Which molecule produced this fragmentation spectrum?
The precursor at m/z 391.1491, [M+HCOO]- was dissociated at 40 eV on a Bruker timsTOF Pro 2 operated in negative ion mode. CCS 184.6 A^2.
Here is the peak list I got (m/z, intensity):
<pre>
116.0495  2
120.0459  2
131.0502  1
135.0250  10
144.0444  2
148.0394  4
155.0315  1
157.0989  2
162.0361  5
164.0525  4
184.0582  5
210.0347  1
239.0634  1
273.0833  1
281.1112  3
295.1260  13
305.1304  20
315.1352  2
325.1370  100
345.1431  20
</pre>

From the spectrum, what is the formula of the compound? C16H21F3N2O3. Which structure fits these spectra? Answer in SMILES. CC1OCCC1NCC(=O)NCc1cccc(OCC(F)(F)F)c1.
